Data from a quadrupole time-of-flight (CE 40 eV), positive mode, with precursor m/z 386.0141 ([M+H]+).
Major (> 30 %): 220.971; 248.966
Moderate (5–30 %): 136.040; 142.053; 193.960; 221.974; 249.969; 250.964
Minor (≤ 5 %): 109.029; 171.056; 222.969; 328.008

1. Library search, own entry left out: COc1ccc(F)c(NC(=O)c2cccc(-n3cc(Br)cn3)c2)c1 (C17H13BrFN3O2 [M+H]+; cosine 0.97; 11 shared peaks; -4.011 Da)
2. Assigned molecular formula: C17H12BrN3O3
3. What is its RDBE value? 13
4. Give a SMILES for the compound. O=C(Nc1ccc2c(c1)OCO2)c1cccc(-n2cc(Br)cn2)c1
